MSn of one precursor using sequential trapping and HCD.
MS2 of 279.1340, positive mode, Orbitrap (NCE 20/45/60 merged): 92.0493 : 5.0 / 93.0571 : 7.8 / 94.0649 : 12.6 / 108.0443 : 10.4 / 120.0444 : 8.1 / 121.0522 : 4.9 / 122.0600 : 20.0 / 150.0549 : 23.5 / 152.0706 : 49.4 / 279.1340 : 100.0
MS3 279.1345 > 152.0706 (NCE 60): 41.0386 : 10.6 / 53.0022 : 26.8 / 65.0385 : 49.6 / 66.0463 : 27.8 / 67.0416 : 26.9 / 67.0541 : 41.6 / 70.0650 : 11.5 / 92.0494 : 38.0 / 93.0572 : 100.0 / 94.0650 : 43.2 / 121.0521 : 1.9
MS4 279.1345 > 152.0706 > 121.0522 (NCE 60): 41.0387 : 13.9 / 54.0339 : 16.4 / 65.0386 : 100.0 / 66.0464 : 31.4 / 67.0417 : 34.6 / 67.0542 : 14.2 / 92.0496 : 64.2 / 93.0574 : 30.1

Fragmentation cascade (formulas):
C14H19N2O4+ -(C6H9NO2)-> C8H10NO2+ -(CH3O)-> C7H7NO+
{"adduct": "[M+H]+", "formula": "C14H18N2O4", "smiles": "COCc1cncc(C(=O)N2CCCC(C(=O)O)C2)c1"}
